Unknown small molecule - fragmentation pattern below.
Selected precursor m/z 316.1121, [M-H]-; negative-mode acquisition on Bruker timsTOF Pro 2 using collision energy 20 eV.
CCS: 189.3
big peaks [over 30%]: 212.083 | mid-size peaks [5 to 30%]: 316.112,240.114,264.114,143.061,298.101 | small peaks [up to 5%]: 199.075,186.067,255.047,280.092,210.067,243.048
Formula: C16H19N3O2S
Smiles: CC1CN(C(=O)c2cc(-c3ccccc3)[nH]n2)CCS(=O)C1
